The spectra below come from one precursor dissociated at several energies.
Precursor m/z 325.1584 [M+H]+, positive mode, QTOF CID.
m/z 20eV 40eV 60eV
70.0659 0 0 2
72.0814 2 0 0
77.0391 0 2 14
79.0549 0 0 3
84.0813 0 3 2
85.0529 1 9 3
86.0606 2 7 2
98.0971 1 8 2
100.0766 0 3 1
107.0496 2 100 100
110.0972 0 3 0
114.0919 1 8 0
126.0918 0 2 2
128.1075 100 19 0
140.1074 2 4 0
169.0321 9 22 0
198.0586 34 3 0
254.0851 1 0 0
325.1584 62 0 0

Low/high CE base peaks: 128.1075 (C7H14NO+) / 107.0496 (C7H7O+).
Formula	C16H24N2O3S
Smiles	CS(=O)(=O)c1ccc(CNCC2CN(C3CC3)CCO2)cc1
